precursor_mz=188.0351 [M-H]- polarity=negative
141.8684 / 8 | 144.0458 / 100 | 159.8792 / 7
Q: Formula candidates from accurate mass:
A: C8H9F2NS (0.0 ppm), C10H7NO3 (-1.1 ppm), C5H8ClN5O (+3.4 ppm)
Q: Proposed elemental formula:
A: C10H7NO3
Q: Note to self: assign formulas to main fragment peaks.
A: 144.0458 C9H6NO-
Q: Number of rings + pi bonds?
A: 8
Q: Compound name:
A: 3-(1,3-oxazol-5-yl)benzoic Acid
Q: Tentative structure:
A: O=C(O)c1cccc(-c2cnco2)c1
Q: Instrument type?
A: Orbitrap ID-X
Q: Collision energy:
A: NCE 30%
